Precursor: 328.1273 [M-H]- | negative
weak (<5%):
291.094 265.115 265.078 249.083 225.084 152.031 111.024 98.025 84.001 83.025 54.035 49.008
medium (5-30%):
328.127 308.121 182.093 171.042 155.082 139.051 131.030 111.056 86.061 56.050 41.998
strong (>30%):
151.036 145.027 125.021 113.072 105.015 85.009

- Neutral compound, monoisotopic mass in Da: 329.1351
- Formula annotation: C15H18F3N3O2
- Give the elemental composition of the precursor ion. C15H17F3N3O2-
- Assigned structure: NC(CC(=O)NCC(=O)NC1CC1)Cc1cc(F)c(F)cc1F
- Instrument: Orbitrap ID-X, MSn scans merged into one pseudo-MS2
- CE: stepped or merged NCE 20/30/40/60
